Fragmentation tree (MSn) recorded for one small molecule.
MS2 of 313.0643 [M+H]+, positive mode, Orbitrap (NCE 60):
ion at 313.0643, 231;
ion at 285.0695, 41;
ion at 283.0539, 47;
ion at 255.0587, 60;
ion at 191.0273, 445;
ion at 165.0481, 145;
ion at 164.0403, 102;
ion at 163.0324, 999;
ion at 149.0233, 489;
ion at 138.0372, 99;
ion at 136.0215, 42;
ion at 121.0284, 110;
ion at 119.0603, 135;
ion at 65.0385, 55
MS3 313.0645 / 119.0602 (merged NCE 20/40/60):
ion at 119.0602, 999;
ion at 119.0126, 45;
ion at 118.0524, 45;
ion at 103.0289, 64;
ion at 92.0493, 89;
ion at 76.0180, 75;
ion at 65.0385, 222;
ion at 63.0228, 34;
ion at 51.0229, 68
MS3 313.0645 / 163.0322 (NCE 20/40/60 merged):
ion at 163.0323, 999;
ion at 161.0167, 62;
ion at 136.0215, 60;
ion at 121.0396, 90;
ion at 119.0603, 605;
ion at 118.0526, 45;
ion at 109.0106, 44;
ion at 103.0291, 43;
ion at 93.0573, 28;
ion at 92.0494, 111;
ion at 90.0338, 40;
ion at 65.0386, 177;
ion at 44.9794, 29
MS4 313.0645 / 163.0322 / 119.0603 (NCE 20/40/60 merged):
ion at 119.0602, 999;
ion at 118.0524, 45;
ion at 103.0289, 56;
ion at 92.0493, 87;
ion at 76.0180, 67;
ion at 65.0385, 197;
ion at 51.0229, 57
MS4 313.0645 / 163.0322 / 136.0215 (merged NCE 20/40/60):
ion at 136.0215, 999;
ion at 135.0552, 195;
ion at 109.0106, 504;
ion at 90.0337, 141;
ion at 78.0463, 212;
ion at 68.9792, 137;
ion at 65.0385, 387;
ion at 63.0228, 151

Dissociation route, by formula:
C16H13N2O3S+, minus C8H6O3 gives C8H7N2S+, minus CS gives C7H7N2+
C16H13N2O3S+, minus C8H6O3 gives C8H7N2S+, minus CHN gives C7H6NS+
{"formula": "C16H12N2O3S", "smiles": "Cc1ccc2c(N)c(C(=O)c3ccc4c(c3)OCO4)sc2n1"}
